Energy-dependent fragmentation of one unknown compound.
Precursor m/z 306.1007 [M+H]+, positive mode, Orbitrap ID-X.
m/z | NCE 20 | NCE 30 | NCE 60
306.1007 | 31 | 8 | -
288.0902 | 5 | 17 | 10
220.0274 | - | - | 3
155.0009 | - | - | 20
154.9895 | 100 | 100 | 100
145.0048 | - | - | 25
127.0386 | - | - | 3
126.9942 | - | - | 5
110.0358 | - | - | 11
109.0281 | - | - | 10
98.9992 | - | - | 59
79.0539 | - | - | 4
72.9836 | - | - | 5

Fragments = 288.0902 C15H15ClN3O+; 154.9895 C7H4ClO2+; 110.0358 C4H4N3O+; 98.9992 C5H4Cl+
Formula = C15H16ClN3O2
Smiles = O=C(Nc1cc(C2CCCC2)[nH]n1)c1cc(O)ccc1Cl
